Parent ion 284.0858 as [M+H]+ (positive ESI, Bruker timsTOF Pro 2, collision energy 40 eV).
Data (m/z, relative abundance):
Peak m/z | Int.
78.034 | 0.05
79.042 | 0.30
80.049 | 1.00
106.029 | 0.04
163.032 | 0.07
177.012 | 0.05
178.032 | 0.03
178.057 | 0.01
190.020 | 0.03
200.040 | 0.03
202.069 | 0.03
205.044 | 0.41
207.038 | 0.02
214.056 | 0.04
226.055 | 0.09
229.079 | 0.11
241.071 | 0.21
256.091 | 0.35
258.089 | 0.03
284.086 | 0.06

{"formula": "C15H13N3OS", "smiles": "CCc1ccc2nc(NC(=O)c3ccncc3)sc2c1"}
